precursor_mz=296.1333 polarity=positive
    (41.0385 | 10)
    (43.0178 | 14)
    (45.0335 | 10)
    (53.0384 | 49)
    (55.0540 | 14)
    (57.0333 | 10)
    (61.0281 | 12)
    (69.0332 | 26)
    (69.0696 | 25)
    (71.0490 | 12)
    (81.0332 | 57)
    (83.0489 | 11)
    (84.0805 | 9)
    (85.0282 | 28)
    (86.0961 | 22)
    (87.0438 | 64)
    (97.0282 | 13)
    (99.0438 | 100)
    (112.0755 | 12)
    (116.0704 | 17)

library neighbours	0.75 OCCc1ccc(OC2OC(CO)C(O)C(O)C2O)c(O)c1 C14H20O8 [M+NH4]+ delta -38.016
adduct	[M+NH4]+
formula	C11H18O8
precursor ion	C11H22NO8+
fragments	99.0438 C5H7O2+; 87.0438 C4H7O2+; 81.0332 C5H5O+
class	Saccharolipids
smiles	C=C(CCOC1OC(CO)C(O)C(O)C1O)C(=O)O
name	Securiterpenoside
instrument	Orbitrap ID-X
collision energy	NCE 60
